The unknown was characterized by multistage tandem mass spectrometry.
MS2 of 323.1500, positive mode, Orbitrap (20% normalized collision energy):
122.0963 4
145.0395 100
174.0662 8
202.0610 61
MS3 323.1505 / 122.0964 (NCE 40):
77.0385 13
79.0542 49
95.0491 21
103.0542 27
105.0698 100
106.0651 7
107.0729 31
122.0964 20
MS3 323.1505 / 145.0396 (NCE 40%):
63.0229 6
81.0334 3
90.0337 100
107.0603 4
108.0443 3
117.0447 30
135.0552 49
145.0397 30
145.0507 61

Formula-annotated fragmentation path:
C18H19N4O2+, minus C10H7N3O2 gives C8H12N+
C18H19N4O2+, minus C10H14N2O gives C8H5N2O+
Selected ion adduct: [M+H]+
Molecular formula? C18H18N4O2
What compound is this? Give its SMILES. Cc1cccc(C)c1NC(=O)CNC(=O)c1ccc2[nH]ncc2c1
